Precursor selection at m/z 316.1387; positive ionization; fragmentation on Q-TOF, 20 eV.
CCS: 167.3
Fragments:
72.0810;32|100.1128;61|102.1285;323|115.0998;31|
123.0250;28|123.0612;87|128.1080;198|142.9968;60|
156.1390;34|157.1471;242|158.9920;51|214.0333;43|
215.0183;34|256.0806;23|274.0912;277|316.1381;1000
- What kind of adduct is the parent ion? [M+H]+
- Neutral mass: 315.1304
- What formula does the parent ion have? C15H23FNO3S+
- Which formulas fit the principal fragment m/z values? 274.0912 C12H17FNO3S+; 157.1471 C9H19NO+; 128.1080 C7H14NO+; 102.1285 C6H16N+; 100.1128 C6H14N+
- Which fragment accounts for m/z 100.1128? C6H14N+
- Losses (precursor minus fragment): C3H6 (propene) to 274.0912
- Molecular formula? C15H22FNO3S
- Compute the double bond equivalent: 5
- Anyone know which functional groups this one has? amide, sulfone, benzene ring, aryl fluoride
- Connectivity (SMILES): CCCN(CCC)C(=O)C(C)S(=O)(=O)c1ccc(F)cc1
